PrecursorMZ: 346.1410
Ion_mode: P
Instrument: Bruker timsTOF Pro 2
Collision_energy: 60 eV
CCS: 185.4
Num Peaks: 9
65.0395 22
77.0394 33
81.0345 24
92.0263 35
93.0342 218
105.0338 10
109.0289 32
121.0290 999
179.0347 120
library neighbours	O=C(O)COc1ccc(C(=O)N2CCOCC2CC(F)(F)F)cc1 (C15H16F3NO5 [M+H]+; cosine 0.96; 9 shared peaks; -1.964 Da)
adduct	[M+H]+
candidate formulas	C23H17F2N (+2.4 ppm), C17H19N3O5 (+3.6 ppm), C18H20FN3OS (+7.6 ppm), C16H22F2NO3P (+9.2 ppm); 61 CHNOPSFCl formulas within 10 ppm
formula	C17H19N3O5
fragments	179.0347 C9H7O4+; 121.0290 C7H5O2+; 93.0342 C6H5O+; 92.0263 C4H2N3+; 77.0394 C6H5+
groups	carboxylic acid; amide; benzene ring
smiles	Cc1nc(C2(NC(=O)c3ccc(OCC(=O)O)cc3)CCCC2)no1
